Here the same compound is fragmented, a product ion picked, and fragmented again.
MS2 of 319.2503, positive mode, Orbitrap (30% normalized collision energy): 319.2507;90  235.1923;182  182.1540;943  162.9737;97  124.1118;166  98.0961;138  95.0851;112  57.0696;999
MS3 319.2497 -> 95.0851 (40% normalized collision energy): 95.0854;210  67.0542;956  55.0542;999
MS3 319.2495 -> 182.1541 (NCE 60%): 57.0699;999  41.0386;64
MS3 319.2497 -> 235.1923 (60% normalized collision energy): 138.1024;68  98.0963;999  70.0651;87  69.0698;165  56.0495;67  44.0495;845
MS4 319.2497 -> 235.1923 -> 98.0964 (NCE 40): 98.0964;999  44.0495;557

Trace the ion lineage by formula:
C18H31N4O+ -(C7H11N3)-> C11H20NO+
C18H31N4O+ -(C5H8O)-> C13H23N4+ -(C7H11N3)-> C6H12N+
1. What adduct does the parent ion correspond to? [M+H]+
2. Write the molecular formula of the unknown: C18H30N4O
3. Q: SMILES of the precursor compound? CC(C)(C)C(=O)N1CCCC(Cn2cc(C3CCCC3)nn2)C1
